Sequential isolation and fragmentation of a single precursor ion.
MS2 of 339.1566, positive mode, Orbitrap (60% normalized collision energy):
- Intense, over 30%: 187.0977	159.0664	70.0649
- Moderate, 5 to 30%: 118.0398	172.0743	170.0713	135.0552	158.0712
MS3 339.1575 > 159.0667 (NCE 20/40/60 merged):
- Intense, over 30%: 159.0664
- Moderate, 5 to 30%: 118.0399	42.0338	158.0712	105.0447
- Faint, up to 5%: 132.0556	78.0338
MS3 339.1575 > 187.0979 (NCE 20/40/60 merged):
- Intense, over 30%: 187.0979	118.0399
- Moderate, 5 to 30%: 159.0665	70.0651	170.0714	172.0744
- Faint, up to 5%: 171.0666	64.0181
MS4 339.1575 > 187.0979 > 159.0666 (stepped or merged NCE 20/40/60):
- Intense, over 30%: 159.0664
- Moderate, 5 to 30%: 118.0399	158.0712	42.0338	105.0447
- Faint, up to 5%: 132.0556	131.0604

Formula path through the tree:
C17H19N6O2+ -(C9H12N2O2)-> C8H7N4+
C17H19N6O2+ -(C7H8N2O2)-> C10H11N4+ -(C2H4)-> C8H7N4+
Adduct: [M+H]+
Formula: C17H18N6O2
Smiles: CNC(=O)c1cc(OC2CCN(c3ncnc4[nH]ccc34)C2)ccn1
